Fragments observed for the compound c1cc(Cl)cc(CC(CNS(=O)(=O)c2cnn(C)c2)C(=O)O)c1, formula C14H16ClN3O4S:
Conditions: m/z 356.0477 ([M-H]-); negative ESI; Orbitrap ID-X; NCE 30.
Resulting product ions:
strong (>30%): 160.0180 [C4H6N3O2S-]
medium (5-30%): 77.9650 [NO2S-] 183.0213 [C9H8ClO2-]
